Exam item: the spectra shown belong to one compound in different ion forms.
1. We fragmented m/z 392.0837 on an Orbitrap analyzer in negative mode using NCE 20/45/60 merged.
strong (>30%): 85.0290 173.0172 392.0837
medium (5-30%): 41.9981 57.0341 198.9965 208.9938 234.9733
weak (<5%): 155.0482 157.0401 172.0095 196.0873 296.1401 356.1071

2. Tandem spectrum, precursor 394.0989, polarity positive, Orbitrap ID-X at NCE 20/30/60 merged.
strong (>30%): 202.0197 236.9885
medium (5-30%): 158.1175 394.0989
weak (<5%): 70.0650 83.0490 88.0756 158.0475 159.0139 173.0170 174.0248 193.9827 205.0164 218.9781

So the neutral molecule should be 393.0910 from 392.0837 as [M-H]-, 393.0916 from 394.0989 as [M+H]+.
Identify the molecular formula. C18H20ClN3O3S. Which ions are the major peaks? from the [M+H]+ precursor, 236.9885 C10H6ClN2OS+; 158.1175 C8H16NO2+; 88.0756 C4H10NO+. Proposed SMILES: CC1CN(C(=O)Nc2cccnc2-c2ccc(Cl)s2)CC2(CCOC2)O1.
